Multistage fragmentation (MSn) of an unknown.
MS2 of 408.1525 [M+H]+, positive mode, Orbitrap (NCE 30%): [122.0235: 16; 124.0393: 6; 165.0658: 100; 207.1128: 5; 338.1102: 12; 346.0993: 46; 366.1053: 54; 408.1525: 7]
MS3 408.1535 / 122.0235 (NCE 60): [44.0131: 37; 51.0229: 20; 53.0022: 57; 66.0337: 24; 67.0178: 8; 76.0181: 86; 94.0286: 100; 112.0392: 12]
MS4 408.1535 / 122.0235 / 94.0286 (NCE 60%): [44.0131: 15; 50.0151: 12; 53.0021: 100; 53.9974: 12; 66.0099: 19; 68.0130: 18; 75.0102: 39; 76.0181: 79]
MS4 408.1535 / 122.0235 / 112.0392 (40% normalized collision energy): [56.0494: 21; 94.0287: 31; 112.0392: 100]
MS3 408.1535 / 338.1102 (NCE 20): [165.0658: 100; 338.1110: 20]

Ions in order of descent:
C20H21F3N3O3+, minus C14H17F3N2O gives C6H4NO2+, minus CO gives C5H4NO+
C20H21F3N3O3+, minus CH7FO2 gives C19H14F2N3O+
1. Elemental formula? C20H20F3N3O3
2. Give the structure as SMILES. FC(F)(F)c1ccc(C2C(=O)NCCN2C(=O)c2cncc(OC(C)C)c2)cc1
